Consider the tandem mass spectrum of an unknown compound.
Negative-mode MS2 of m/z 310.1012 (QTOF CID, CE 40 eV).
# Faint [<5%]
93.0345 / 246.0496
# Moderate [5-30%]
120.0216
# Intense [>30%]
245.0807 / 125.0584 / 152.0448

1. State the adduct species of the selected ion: [M-H]-
2. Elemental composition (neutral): C14H15F2N3O3
3. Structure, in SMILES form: c1ccc(OC(F)F)c(C(=O)Nc2c(C)nn(C)c2OC)c1
